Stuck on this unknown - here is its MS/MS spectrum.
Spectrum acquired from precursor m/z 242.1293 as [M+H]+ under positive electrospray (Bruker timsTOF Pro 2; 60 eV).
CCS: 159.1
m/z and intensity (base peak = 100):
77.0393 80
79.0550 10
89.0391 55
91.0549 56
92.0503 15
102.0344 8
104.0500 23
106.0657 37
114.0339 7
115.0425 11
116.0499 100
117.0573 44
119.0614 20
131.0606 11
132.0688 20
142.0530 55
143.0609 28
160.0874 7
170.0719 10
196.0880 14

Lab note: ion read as [M+H]+, so M = 242.1293 - 1.0073 = 241.1220 Da.
Candidate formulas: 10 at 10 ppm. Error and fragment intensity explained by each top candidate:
C14H15N3O +2.1 ppm, 100%
C11H16FN3O2 -2.6 ppm, 61%
C7H12FN9 +8.5 ppm, 100%
No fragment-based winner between C14H15N3O and C7H12FN9; C14H15N3O is assigned (+2.1 ppm, RDBE 9).
Fragments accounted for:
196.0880 C12H10N3+, loss of C2H6O
170.0719 C10H8N3+, loss of C4H8O
160.0874 C9H10N3+, loss of C5H6O
143.0609 C9H7N2+, loss of C5H9NO
142.0530 C9H6N2+, loss of C5H10NO
79.0550 C6H7+, loss of C8H9N3O
77.0393 C6H5+, loss of C8H11N3O; phenyl
Observed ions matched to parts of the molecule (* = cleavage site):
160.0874 *Nc1ccn(-c2ccccc2)n1
143.0609 *c1ccn(-c2ccccc2)n1
142.0530 *c1ccn(-c2ccccc2)n1
79.0550 *c1ccccc1
Here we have N-(1-phenyl-1H-pyrazol-3-yl)cyclobutanecarboxamide, C14H15N3O, whose SMILES is O=C(Nc1ccn(-c2ccccc2)n1)C1CCC1.
